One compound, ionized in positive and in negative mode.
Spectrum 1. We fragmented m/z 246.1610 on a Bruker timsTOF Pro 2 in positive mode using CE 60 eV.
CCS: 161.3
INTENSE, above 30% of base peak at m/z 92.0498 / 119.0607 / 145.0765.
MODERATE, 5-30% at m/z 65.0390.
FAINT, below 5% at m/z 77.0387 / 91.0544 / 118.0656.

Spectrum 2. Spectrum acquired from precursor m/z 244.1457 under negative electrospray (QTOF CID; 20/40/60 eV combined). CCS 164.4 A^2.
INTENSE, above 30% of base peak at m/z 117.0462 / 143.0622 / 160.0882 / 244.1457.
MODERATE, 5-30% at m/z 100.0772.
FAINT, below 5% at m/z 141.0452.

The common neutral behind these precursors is 245.1537 from 246.1610 as [M+H]+; 245.1530 from 244.1457 as [M-H]-.
formula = C14H19N3O
fragments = from the [M+H]+ precursor, 145.0765 C9H9N2+, 119.0607 C7H7N2+, 92.0498 C6H6N+, 77.0387 C6H5+, 65.0390 C5H5+
smiles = c1ccc2[nH]c(C(C)NC(=O)CCCC)nc2c1
name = N-[1-(1H-1,3-benzodiazol-2-yl)ethyl]pentanamide
